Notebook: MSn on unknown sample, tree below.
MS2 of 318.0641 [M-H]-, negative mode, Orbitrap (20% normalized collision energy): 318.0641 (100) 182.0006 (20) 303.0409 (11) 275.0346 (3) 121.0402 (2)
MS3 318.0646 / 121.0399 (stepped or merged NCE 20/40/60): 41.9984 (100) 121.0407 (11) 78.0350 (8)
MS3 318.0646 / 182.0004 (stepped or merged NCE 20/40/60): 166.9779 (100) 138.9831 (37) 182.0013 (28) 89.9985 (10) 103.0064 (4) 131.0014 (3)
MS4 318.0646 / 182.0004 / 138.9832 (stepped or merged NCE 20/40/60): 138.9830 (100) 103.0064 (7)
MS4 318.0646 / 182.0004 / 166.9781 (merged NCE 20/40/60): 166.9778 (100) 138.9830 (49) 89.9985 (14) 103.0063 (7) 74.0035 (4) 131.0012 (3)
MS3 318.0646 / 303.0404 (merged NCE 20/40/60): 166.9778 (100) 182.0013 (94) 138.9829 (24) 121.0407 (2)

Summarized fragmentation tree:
C15H13ClN3O3-, minus C9H8ClNO2 gives C6H5N2O-
C15H13ClN3O3-, minus C7H8N2O gives C8H5ClNO2-, minus C2H3O gives C6H2ClNO-
C15H13ClN3O3-, minus C7H8N2O gives C8H5ClNO2-, minus CH3 gives C7H2ClNO2-
C15H13ClN3O3-, minus CH3 gives C14H10ClN3O3-
Composition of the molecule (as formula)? C15H14ClN3O3. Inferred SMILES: COc1cc(Cl)c(C=NNC(=O)c2ccncc2)cc1OC.
